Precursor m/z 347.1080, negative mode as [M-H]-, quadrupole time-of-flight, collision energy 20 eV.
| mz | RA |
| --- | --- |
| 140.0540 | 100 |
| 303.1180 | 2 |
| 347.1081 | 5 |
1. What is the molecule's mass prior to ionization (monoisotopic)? 348.1144
2. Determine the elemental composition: C17H20N2O4S
3. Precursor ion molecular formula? C17H19N2O4S-
4. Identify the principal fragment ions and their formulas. 140.0540 C7H10NS-
5. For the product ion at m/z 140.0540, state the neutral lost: C10H9NO4
6. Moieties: carboxylic acid; amide; methoxy; benzene ring; thiazole
7. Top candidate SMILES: COc1ccc(CNC(=O)Cc2csc(C(C)C)n2)cc1C(=O)O
